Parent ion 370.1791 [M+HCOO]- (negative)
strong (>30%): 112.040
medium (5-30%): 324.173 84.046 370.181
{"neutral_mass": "325.1802", "candidate_formulas": "C16H24FN3O3 (+2.2 ppm), C12H23N9S (+3.6 ppm), C19H23N3O2 (+5.8 ppm), C16H27ClF3N (+7.6 ppm), C11H22F3N7O (-8.9 ppm); 27 CHNOPSFCl formulas within 10 ppm", "formula": "C16H24FN3O3", "neutral_losses": "CH2O2 (formic acid from the adduct) to 324.173", "smiles": "CNC(=O)C1CC(=O)N(C2CN(C(=O)C3(F)CCCCC3)C2)C1", "instrument": "Bruker timsTOF Pro 2", "collision_energy": "stepped 20/40/60 eV", "ccs": "188.5"}
